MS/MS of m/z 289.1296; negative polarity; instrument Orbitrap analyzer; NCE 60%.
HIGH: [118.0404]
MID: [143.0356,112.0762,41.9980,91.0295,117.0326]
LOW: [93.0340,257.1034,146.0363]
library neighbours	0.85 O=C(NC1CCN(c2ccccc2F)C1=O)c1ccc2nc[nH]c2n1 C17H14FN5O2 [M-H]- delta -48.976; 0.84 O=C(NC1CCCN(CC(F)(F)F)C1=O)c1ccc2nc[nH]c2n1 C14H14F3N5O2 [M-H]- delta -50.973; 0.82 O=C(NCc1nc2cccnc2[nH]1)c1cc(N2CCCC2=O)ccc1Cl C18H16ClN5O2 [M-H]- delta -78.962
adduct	[M-H]-
neutral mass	290.1379
formula	C14H18N4O3
precursor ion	C14H17N4O3-
fragments	143.0356 C7H3N4-, 118.0404 C6H4N3-, 112.0762 C6H10NO-
rdbe	8
groups	ester; amide; methoxy; pyridine; imidazole
smiles	COC(=O)C(C)(C)CCNC(=O)c1ccnc2nc[nH]c12
